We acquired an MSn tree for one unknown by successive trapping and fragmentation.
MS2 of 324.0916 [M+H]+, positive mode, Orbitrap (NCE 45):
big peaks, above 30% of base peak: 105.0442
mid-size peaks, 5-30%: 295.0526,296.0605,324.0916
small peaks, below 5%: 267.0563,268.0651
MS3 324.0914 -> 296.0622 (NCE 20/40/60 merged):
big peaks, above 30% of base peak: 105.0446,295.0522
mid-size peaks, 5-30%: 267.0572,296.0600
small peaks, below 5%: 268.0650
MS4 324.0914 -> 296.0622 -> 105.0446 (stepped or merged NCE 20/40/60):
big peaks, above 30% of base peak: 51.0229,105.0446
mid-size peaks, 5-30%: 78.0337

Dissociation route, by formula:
C16H14N5OS+ -(C2H4)-> C14H10N5OS+
formula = C16H13N5OS
smiles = c12nnc(-c3ccncc3)n1nc(-c1ccccc1OCC)s2
